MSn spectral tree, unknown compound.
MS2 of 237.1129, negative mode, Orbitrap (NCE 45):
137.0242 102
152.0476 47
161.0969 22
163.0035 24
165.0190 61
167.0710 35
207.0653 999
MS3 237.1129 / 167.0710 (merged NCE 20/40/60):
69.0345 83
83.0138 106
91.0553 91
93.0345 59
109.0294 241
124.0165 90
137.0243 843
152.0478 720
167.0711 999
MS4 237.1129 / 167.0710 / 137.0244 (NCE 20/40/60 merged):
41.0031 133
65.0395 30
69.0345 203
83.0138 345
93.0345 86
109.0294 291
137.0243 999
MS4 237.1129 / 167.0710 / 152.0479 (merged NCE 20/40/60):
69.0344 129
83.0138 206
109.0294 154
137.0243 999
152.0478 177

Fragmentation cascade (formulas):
C13H17O4-, minus C4H6O gives C9H11O3-, minus C2H6 gives C7H5O3-
C13H17O4-, minus C4H6O gives C9H11O3-, minus CH3 gives C8H8O3-
adduct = [M-H]-
formula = C13H18O4
smiles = CCCC(=O)c1c(OC)cc(O)c(CC)c1O
name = Deoxyphomalone
